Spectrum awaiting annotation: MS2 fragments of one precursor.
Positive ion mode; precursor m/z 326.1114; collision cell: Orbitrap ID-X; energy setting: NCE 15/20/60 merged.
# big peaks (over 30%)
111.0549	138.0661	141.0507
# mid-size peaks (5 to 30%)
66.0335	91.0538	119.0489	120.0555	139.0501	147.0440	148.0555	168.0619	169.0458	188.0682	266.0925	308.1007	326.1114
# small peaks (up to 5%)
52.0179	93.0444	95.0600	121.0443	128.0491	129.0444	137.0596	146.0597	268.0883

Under [M+H]+, neutral M equals 326.1114 - 1.0073 = 325.1041 Da.
Taking C15H14F3N3O2 from the 32 candidates at 5 ppm (+1.0 ppm error, RDBE 9).
Working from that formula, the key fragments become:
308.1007 C15H13F3N3O+, loss of water (H2O)
266.0925 C15H12N3O2+, loss of F3H3
188.0682 C9H9F3N+, loss of C6H6N2O2
168.0619 C9H8F2N+, loss of C6H7FN2O2
141.0507 C8H7F2+, loss of C7H8FN3O2
138.0661 C6H8N3O+, loss of C9H7F3O
120.0555 C6H6N3+, loss of C9H9F3O2
119.0489 C8H7O+, loss of C7H8F3N3O
91.0538 C7H7+, loss of C8H8F3N3O2; benzyl/tropylium
Substructure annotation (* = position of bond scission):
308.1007 *CC(NC(=O)c1cnc(C)cn1)c1ccccc1C(F)(F)F
188.0682 *CC(N*)c1ccccc1C(F)(F)F
138.0661 *NC(=O)c1cnc(C)cn1
119.0489 *c1ccccc1C(*)CO
Spectrum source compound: Cc1cnc(C(=O)NC(CO)c2ccccc2C(F)(F)F)cn1, C15H14F3N3O2.
